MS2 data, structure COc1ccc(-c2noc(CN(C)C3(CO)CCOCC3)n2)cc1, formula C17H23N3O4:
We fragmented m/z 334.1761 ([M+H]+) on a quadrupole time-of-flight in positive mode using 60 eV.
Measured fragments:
149.072 (100, C8H9N2O+), 77.040 (98, C6H5+), 122.061 (62, C7H8NO+), 97.065 (59, C6H9O+), 134.061 (32), 107.051 (31, C7H7O+), 92.026 (26, C4H2N3+), 79.054 (26, C6H7+)
Collision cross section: 185.3
